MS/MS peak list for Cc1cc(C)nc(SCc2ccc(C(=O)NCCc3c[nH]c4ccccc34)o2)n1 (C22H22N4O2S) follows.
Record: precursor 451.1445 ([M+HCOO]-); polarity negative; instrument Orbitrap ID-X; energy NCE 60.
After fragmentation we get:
abundant:
139.0327
less abundant:
44.9976 57.9751
low abundance:
41.9980 [CNO-] 85.0111 [C4H5S-] 191.0639 [C10H11N2S-]
